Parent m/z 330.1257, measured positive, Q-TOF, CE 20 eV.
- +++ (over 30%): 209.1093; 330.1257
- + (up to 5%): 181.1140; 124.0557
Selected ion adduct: [M+H]+
Formulas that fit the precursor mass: C9H18ClF2N7O2 (+1.7 ppm), C17H16FN3O3 (+2.6 ppm), C8H21FN7O2PS (-4.5 ppm), C10H19N9S2 (-6.3 ppm); 56 CHNOPSFCl formulas within 10 ppm
Empirical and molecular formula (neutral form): C17H16FN3O3
Label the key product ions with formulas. 209.1093 C11H14FN2O+, 181.1140 C10H14FN2+
Interpret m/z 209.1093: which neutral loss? C6H3NO2
Which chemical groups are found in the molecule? amide, lactam, benzene ring, pyridine, aryl fluoride
Deduced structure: CN(C(=O)c1ncccc1O)C1CCN(c2ccccc2F)C1=O
